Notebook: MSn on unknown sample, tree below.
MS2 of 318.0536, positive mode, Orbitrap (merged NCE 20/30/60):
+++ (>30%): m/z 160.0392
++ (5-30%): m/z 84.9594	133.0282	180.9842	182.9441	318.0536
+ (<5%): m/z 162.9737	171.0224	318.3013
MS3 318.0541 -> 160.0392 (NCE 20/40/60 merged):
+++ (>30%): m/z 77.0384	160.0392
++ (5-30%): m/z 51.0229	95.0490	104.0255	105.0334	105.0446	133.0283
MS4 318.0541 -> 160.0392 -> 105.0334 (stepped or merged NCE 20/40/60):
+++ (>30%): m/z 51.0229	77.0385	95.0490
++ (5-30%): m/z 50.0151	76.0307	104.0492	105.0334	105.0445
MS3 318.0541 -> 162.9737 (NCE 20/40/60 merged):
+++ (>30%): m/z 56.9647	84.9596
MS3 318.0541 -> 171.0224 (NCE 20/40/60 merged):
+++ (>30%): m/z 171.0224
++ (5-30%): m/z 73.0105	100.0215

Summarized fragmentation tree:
C14H12N3O4S+ -(C5H6N2O2S)-> C9H6NO2+ -(C2HNO)-> C7H5O+
C14H12N3O4S+ -(C8H5NO2)-> C6H7N2O2S+
- Which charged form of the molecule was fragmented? [M+H]+
- Which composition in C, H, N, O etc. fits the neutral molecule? C14H11N3O4S
- Which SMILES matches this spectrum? O=C1c2ccccc2C(=O)N1CSCc1cc(=O)[nH]c(=O)[nH]1
